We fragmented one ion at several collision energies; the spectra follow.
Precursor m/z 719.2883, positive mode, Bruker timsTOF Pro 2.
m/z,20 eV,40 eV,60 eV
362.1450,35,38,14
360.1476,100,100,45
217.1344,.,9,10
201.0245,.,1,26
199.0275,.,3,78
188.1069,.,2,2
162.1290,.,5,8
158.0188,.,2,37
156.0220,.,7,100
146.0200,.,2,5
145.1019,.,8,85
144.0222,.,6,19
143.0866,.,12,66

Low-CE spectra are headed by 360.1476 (C19H23ClN3O2+); high-CE spectra are headed by 156.0220 (C7H7ClNO+).
Which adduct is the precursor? [2M+H]+
Predicted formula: C19H22ClN3O2
Putative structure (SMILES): COc1ncc(CNC(=O)N2CC(Cc3cccc(C)c3)C2)cc1Cl
